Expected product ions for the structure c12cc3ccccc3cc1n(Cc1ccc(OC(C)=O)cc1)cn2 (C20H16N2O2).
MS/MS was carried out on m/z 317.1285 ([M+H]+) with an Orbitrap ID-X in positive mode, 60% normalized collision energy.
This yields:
Mass;abundance;label
91.054;3.9;C7H7+
118.041;3.0;C8H6O+
121.064;100.0;C8H9O+
149.059;39.5;C9H9O2+
168.068;8.1;C11H8N2+
